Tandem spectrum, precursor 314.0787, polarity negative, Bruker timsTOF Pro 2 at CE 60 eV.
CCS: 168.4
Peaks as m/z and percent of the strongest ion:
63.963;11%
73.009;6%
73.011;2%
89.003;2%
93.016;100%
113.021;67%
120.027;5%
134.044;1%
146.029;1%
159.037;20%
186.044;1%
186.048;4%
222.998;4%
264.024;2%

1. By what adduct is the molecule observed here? [M-H]-
2. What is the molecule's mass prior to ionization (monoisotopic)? 315.0853
3. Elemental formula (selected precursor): C13H14F2N3O2S-
4. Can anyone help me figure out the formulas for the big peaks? 113.021 C6H3F2-, 73.009 C6H-, 63.963 O2S-
5. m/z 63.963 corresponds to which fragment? O2S-
6. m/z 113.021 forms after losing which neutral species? C7H11N3O2S
7. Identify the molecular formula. C13H15F2N3O2S
8. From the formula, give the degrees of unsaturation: 7
9. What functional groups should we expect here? aniline nitrogen; sulfonamide; benzene ring; pyrazole; aryl fluoride
10. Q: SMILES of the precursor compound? CC(C)c1nn(C)cc1NS(=O)(=O)c1ccc(F)cc1F
11. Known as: 2,4-difluoro-N-[1-methyl-3-(propan-2-yl)-1H-pyrazol-4-yl]benzene-1-sulfonamide
